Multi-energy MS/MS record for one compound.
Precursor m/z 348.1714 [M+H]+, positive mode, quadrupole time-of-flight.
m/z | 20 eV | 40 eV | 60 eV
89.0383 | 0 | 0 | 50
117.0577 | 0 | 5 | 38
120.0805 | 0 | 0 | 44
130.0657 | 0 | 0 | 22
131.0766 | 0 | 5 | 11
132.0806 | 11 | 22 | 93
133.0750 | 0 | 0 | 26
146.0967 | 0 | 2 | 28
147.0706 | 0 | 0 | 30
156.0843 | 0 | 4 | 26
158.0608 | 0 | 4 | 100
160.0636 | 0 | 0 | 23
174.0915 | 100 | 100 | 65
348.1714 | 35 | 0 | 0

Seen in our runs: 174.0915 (C11H12NO+) tops the low-energy scan, 158.0608 (C10H8NO+) tops the high-energy scan.
Question: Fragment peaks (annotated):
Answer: 174.0915 C11H12NO+; 160.0636 C9H8N2O+; 158.0608 C10H8NO+; 146.0967 C10H12N+; 133.0750 C8H9N2+; 132.0806 C9H10N+; 130.0657 C9H8N+; 120.0805 C8H10N+
Question: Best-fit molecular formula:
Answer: C21H21N3O2
Question: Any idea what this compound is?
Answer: 1-methyl-N-[1-(2-oxo-1,2,3,4-tetrahydroquinolin-6-yl)ethyl]-1H-indole-2-carboxamide
Question: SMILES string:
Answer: CC(NC(=O)c1cc2ccccc2n1C)c1ccc2c(c1)CCC(=O)N2
